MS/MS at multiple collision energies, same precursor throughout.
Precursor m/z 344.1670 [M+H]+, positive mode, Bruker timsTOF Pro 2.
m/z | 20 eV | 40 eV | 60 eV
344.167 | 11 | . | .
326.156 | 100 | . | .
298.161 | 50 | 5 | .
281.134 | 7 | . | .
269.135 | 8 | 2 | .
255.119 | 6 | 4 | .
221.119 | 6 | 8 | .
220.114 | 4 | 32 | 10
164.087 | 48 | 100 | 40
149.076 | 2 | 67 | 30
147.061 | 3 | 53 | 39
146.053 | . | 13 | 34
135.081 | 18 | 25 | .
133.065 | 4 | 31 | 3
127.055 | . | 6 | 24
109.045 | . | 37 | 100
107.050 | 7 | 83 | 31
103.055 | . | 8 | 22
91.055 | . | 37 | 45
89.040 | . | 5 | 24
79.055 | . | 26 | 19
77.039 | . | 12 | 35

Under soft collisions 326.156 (C20H21FNO2+) leads; under hard collisions 109.045 (C7H6F+) leads.
Q: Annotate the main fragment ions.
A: 326.156 C20H21FNO2+; 298.161 C19H21FNO+; 220.114 C13H15FNO+; 164.087 C10H11FN+; 149.076 C10H10F+; 147.061 C10H8F+; 146.053 C10H7F+; 135.081 C9H11O+
Q: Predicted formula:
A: C20H22FNO3
Q: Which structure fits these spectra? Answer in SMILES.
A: CC(Oc1cccc(CO)c1)C(=O)N1CCCC1c1cccc(F)c1
